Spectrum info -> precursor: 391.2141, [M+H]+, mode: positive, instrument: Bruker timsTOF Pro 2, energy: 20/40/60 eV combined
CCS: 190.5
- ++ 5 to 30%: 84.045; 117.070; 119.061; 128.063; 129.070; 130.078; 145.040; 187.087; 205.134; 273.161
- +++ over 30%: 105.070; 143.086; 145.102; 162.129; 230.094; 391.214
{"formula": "C23H26N4O2", "fragments": "230.094 C12H12N3O2+; 205.134 C12H17N2O+; 162.129 C11H16N+; 145.102 C11H13+; 143.086 C11H11+; 130.078 C10H10+; 128.063 C10H8+; 105.070 C8H9+", "groups": "urea; benzene ring", "smiles": "c1(CC2CN(C(=O)NCC(C)c3nc(-c4ccccc4)no3)C2)ccc(C)cc1", "name": "3-[(4-methylphenyl)methyl]-N-[2-(3-phenyl-1,2,4-oxadiazol-5-yl)propyl]azetidine-1-carboxamide"}
